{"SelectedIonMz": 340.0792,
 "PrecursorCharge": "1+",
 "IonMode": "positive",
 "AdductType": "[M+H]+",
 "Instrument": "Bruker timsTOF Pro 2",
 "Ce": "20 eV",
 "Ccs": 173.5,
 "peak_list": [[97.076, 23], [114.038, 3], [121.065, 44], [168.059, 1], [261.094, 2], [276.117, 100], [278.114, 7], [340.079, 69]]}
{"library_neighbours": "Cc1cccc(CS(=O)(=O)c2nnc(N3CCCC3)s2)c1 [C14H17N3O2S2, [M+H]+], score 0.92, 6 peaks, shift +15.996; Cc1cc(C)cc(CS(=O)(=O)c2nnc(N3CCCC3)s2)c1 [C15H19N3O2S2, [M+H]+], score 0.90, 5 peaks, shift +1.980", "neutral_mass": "339.0711", "formula": "C14H17N3O3S2", "groups": "sulfone, methoxy, benzene ring, pyrrolidine", "smiles": "O=S(=O)(Cc1cccc(OC)c1)c1nnc(N2CCCC2)s1"}
